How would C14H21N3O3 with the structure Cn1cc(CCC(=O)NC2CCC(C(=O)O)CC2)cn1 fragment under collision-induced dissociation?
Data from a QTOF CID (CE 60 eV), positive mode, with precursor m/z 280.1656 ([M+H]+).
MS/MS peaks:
Mz:77.039 intensity:4 annotation:C6H5+, Mz:79.055 intensity:15 annotation:C6H7+, Mz:81.071 intensity:22 annotation:C6H9+, Mz:95.061 intensity:100 annotation:C5H7N2+, Mz:109.077 intensity:3 annotation:C6H9N2+,
Mz:126.092 intensity:4 annotation:C7H12NO+
CCS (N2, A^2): 178.4
